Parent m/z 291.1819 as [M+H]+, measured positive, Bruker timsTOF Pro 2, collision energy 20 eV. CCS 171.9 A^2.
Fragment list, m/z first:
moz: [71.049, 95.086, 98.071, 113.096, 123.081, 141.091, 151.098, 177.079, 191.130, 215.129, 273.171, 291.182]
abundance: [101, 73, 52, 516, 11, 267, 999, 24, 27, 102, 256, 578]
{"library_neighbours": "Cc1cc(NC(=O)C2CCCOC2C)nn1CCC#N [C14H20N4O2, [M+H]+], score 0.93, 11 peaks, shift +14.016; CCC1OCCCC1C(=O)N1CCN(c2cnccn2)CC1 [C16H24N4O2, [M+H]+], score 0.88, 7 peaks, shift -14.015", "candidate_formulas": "C15H22N4O2 (+1.2 ppm), C12H23FN4O3 (-2.7 ppm), C10H23ClN8 (+4.1 ppm); 11 CHNOPSFCl formulas within 10 ppm", "formula": "C15H22N4O2", "fragments": "273.171 C15H21N4O+; 215.129 C12H15N4+; 151.098 C7H11N4+; 141.091 C8H13O2+; 113.096 C7H13O+; 98.071 C4H8N3+; 95.086 C7H11+; 71.049 C4H7O+", "name": "N-[1-(2-cyanoethyl)-5-methyl-1H-pyrazol-3-yl]-2-ethyloxane-3-carboxamide", "smiles": "CCC1OCCCC1C(=O)Nc1cc(C)n(CCC#N)n1"}
